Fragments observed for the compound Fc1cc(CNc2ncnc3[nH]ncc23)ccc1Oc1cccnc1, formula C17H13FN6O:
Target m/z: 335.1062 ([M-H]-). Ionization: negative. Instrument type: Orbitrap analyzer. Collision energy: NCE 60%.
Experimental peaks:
"mass","height"
"65.0141","30"
"90.0091","30"
"92.0250","43"
"94.0295","88"
"105.0328","26"
"119.0360","35"
"128.0710","41"
"132.0312","93"
"133.0390","100"
"256.0637","26"
